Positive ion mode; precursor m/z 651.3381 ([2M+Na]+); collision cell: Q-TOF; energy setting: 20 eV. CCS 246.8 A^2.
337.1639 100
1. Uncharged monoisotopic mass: 314.1743
2. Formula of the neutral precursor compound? C17H22N4O2
